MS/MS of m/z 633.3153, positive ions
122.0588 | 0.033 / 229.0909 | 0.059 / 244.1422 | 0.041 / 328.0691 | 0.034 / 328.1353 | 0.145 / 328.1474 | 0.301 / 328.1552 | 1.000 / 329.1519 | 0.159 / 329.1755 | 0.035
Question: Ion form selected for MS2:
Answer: [2M+Na]+
Question: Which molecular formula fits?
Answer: C17H23NO4
Question: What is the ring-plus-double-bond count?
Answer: 7
Question: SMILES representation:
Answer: COC(=O)CC(C)(NC(=O)C1CC1C)c1cccc(OC)c1
Question: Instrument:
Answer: Bruker timsTOF Pro 2
Question: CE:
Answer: 60 eV
Question: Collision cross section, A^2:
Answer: 241.6
